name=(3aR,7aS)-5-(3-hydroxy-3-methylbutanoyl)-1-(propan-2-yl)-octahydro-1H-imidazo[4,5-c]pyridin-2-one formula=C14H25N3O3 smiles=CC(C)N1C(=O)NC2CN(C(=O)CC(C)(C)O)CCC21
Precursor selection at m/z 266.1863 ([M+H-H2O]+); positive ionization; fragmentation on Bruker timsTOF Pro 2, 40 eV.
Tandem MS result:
82.0654|301
83.0495|337
96.0454|118
98.0973|97
125.0720|999
142.0982|462
168.0776|367
184.1450|187
